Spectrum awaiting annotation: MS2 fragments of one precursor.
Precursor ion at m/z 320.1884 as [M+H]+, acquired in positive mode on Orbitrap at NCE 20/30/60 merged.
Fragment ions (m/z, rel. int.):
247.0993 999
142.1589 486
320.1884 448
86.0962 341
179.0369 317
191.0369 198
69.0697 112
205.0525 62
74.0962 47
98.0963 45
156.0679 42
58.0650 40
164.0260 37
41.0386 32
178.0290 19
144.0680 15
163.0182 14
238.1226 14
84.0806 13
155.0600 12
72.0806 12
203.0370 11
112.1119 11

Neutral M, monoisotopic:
319.1815
Assign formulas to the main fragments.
247.0993 C14H16ClN2+; 205.0525 C11H10ClN2+; 191.0369 C10H8ClN2+; 179.0369 C9H8ClN2+; 142.1589 C9H20N+; 86.0962 C5H12N+; 74.0962 C4H12N+; 69.0697 C5H9+
Note: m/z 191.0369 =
C10H8ClN2+
Neutral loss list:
C4H11N (diethylamine) to 247.0993
Assigned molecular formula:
C18H26ClN3
Index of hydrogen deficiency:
7
Class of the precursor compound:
Aminoquinolines and derivatives
What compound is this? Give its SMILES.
C(C)N(CC)CCCC(C)Nc1ccnc2cc(Cl)ccc12
Which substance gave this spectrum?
Chloroquine
